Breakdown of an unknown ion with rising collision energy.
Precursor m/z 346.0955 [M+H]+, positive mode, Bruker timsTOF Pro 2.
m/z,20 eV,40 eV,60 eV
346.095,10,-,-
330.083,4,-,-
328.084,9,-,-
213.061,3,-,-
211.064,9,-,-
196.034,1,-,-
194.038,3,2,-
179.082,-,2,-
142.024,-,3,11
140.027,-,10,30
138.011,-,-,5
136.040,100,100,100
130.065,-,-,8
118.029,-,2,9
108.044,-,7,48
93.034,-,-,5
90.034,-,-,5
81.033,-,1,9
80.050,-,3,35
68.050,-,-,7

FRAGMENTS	140.027 C7H7ClN+; 136.040 C7H6NO2+; 108.044 C6H6NO+; 80.050 C5H6N+
FORMULA	C17H16ClN3O3
SMILES	Cc1cc(=O)[nH]cc1C(=O)NC1CCN(c2ccccc2Cl)C1=O
